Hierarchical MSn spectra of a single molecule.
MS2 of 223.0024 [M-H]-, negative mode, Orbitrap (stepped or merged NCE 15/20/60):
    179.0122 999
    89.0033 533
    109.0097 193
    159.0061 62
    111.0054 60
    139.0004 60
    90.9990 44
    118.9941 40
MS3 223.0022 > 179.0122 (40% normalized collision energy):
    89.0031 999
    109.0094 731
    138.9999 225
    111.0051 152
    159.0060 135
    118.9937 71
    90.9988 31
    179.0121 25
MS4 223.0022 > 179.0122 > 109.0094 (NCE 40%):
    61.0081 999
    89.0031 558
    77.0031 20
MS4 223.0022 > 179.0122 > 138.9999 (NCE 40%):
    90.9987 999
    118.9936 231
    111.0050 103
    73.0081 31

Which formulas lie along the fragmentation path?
C8H3F4O3- -(CO2)-> C7H3F4O- -(CHF3)-> C6H2FO-
C8H3F4O3- -(CO2)-> C7H3F4O- -(F2H2)-> C7HF2O-
Which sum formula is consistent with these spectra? C8H4F4O3
Best-matching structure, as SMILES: O=C(O)c1c(F)cc(OC(F)F)cc1F
Molecule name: 4-(difluoromethoxy)-2,6-difluorobenzoic acid
